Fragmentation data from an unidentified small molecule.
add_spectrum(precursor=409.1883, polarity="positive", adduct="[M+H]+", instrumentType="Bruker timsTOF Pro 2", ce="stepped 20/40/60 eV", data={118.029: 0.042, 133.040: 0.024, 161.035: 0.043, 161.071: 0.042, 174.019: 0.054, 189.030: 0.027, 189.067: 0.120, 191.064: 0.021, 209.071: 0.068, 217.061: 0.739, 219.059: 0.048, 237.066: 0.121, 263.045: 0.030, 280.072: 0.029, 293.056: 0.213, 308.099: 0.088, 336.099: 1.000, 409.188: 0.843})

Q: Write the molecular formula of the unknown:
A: C22H24N4O4
Q: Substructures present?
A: amide, benzene ring, pyrimidine
Q: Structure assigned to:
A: N-[3-(diethylcarbamoyl)phenyl]-3-ethyl-2,4-dioxo-1,2,3,4-tetrahydroquinazoline-7-carboxamide
Q: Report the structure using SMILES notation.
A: CCN(CC)C(=O)c1cccc(NC(=O)c2ccc3c(=O)n(CC)c(=O)[nH]c3c2)c1
